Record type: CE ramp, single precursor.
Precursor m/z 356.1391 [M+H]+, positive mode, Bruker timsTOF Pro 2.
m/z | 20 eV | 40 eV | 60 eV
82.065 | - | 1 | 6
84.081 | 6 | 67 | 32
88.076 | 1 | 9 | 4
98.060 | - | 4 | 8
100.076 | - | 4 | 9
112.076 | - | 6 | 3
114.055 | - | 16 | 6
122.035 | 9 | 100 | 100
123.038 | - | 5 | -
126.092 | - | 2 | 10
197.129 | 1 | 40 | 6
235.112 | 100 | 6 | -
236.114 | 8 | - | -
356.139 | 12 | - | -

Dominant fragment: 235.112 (C9H19N2O3S+) at low energy, 122.035 (C5H4N3O+) at high energy.
Q: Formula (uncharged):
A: C14H21N5O4S
Q: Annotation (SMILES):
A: O=C(Nc1ccnnc1)N1CCCC(S(=O)(=O)N2CCOCC2)C1
Q: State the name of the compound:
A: 3-(morpholine-4-sulfonyl)-N-(pyridazin-4-yl)piperidine-1-carboxamide
